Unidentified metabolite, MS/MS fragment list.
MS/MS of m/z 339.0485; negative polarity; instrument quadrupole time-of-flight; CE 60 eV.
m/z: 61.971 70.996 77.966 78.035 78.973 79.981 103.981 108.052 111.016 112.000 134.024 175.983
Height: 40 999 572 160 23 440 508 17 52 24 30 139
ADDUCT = [M-H]-
FORMULA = C14H16N2O4S2
SMILES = CCOc1ccccc1NC(=O)c1sc(S(N)(=O)=O)cc1C
NAME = N-(2-ethoxyphenyl)-3-methyl-5-sulfamoylthiophene-2-carboxamide
